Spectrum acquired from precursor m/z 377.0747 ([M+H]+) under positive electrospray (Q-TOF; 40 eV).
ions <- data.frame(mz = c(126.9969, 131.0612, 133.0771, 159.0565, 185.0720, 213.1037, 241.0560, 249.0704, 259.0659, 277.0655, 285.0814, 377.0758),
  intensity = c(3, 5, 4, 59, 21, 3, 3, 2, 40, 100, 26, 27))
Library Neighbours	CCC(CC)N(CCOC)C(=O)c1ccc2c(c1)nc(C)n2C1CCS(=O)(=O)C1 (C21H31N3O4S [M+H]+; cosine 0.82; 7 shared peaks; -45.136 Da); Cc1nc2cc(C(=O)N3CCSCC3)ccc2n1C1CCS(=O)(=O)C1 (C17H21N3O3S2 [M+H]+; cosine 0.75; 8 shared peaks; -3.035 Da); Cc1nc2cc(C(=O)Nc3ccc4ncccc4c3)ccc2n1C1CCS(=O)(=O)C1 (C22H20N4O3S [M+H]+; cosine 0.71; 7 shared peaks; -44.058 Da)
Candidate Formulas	C16H16N4O3S2 (+2.8 ppm), C14H18F5O2PS (-2.9 ppm), C10H12F4N4O7 (+8.5 ppm); 180 CHNOPSFCl formulas within 10 ppm
Formula	C16H16N4O3S2
Fragments	277.0655 C13H13N2O3S+, 259.0659 C12H11N4OS+, 159.0565 C9H7N2O+
Smiles	Cc1nc2cc(C(=O)Nc3nccs3)ccc2n1C1CCS(=O)(=O)C1
